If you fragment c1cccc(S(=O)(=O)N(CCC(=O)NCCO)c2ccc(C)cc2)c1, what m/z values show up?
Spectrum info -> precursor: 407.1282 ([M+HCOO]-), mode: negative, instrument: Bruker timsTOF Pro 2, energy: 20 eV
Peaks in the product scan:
<peaks>
* 141.0012 -> 74
* 246.0590 -> 999
* 361.1227 -> 167
</peaks>
Collision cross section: 190.7
